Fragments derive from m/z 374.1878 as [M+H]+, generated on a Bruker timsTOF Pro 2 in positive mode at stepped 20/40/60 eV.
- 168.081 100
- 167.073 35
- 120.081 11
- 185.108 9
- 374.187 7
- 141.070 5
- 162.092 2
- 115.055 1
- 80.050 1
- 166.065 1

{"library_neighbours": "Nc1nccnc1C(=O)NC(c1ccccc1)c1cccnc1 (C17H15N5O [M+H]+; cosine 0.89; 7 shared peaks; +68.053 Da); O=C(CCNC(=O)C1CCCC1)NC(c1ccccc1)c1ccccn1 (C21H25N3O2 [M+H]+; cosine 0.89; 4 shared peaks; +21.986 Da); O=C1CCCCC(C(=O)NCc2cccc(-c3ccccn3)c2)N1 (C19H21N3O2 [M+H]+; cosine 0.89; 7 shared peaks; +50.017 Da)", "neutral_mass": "373.1790", "formula": "C23H23N3O2", "fragments": "185.108 C12H13N2+, 168.081 C12H10N+, 167.073 C12H9N+, 120.081 C8H10N+", "diagnostic_ions": "120.081 = phenylalanine immonium", "smiles": "CC(=O)NC(Cc1ccccc1)C(=O)NC(c1ccccc1)c1cccnc1", "name": "(2S)-2-acetamido-3-phenyl-N-[phenyl(pyridin-3-yl)methyl]propanamide"}
